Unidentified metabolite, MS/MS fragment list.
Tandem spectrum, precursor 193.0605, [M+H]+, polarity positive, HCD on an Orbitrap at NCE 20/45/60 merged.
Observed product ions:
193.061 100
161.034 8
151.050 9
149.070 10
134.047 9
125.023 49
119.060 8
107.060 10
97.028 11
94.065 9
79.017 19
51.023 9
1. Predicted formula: C9H8N2O3
2. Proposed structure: Cn1c(=O)[nH]c2cc(C(=O)O)ccc21
